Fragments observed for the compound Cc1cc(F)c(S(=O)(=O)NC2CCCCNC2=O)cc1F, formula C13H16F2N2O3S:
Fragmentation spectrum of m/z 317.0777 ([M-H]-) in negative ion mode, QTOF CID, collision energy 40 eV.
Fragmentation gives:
ion 127.036: 999
ion 206.010: 406
ion 107.030: 232
ion 190.998: 84
ion 142.047: 69
ion 77.966: 58
ion 186.003: 53
Collision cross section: 168.5
